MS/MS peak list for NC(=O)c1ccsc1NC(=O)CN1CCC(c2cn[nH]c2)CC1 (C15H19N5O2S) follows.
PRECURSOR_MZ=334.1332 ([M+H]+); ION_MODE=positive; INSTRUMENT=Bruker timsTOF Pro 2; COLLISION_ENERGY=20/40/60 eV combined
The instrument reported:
70.0652 = 108 "C4H8N+" / 80.0497 = 37 "C5H6N+" / 81.0444 = 22 "C4H5N2+" / 93.0448 = 196 "C5H5N2+" / 94.0649 = 29 "C6H8N+" / 117.0450 = 57 "C7H5N2+" / 121.0764 = 238 "C7H9N2+" / 145.0401 = 232 "C8H5N2O+" / 164.1188 = 999 "C9H14N3+" / 317.1074 = 366 "C15H17N4O2S+" / 319.1035 = 34 / 334.1343 = 328 "C15H20N5O2S+"
CCS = 186.7
